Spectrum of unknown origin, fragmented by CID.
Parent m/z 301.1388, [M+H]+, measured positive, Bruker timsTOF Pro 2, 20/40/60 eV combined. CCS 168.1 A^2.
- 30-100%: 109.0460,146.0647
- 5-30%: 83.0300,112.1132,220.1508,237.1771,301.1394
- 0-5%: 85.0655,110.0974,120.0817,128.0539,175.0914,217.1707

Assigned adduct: [M+H]+. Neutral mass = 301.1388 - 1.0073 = 300.1315 Da.
Mass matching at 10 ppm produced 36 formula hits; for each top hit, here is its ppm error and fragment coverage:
C12H15F3N6 +1.6 ppm, 87%
C14H21FN2O2S +2.5 ppm, 100%
C19H18F2O -3.5 ppm, 60%
C16H19F3O2 -7.3 ppm, 60%
C14H18F2N2O3 +9.9 ppm, 73%
Most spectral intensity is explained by C14H21FN2O2S; it sits at +2.5 ppm with RDBE 5.
Breaking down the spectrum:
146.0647 C6H12NOS+, loss of C8H10FNO
112.1132 C7H14N+, loss of C7H8FNO2S
109.0460 C7H6F+, loss of C7H16N2O2S; fluorobenzyl
Annotation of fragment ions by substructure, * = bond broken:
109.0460 *Cc1ccc(F)cc1
Answer: C14H21FN2O2S, C1(CN)C(C)CCCN1S(=O)(=O)Cc1ccc(F)cc1
